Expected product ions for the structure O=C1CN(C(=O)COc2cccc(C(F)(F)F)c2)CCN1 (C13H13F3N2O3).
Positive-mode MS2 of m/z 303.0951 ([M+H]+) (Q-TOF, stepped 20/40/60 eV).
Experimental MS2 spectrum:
LARGE (>30%): [85.052 [C4H7NO+], 99.056 [C4H7N2O+], 145.026 [C7H4F3+], 175.037 [C8H6F3O+], 207.093, 246.074 [C11H11F3NO2+], 255.094 [C12H13F2N2O2+], 283.089 [C13H13F2N2O3+]]
